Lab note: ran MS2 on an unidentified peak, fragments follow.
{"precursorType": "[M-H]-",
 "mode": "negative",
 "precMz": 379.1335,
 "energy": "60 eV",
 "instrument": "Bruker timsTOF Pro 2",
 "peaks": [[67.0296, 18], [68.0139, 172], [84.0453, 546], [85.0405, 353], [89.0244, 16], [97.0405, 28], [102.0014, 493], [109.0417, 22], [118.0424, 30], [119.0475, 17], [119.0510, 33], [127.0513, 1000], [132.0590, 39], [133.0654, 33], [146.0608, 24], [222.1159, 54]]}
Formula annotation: C18H24N2O5S
SMILES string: CCOc1ccc(CC(CNC(=O)C2CSCN2C(C)=O)C(=O)O)cc1
